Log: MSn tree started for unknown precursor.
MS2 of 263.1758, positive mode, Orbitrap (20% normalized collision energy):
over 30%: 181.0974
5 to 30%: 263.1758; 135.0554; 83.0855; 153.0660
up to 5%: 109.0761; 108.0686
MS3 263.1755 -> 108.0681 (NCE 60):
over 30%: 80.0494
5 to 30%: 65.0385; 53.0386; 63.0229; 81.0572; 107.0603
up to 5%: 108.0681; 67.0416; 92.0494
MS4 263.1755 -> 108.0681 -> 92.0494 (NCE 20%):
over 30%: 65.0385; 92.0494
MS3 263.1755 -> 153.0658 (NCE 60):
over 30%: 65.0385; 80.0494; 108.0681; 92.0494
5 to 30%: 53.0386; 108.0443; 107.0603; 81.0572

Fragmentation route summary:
C15H23N2O2+ -(C9H15O2)-> C6H8N2+ -(H2N)-> C6H6N+
C15H23N2O2+ -(C8H14)-> C7H9N2O2+
Q: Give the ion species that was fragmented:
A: [M+H]+
Q: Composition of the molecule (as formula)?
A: C15H22N2O2
Q: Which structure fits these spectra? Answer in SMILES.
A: c1cc(NC2CCCCC2)c(N)cc1C(=O)OCC
Q: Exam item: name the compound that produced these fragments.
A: Ferrostatin-1
